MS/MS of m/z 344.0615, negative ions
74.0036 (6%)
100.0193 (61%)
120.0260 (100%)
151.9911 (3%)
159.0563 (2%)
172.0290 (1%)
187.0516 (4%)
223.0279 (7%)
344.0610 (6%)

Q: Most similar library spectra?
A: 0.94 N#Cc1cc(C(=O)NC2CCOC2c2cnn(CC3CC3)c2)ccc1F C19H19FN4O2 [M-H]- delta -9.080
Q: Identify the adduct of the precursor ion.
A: [M-H]-
Q: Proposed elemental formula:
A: C17H13ClFN3O2
Q: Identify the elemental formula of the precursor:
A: C17H12ClFN3O2-
Q: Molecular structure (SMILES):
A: Fc1ccc(C(=O)Nc2ccc(C(=O)N(C)C)c(Cl)c2)cc1C#N
Q: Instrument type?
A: Bruker timsTOF Pro 2
Q: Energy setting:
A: 40 eV
Q: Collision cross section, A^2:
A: 182.3
